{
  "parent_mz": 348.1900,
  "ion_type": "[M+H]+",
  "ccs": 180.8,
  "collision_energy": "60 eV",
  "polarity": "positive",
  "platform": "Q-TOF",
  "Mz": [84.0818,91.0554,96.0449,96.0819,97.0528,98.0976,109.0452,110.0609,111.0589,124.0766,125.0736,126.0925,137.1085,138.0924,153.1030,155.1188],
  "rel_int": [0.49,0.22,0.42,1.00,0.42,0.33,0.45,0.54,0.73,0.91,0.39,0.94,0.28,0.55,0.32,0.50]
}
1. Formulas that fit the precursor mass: C17H28F2NO2P (+0.4 ppm), C16H24F3N3O2 (+1.9 ppm), C13H25N5O6 (+6.5 ppm), C18H31ClFNS (-6.5 ppm); 37 CHNOPSFCl formulas within 10 ppm
2. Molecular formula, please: C16H24F3N3O2
3. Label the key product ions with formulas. 155.1188 C8H15N2O+; 126.0925 C7H12NO+; 96.0819 C6H10N+
4. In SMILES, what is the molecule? FC(F)(F)C(NC(=O)N1CCCC2C(=O)N(C)CC21)C1CCCC1
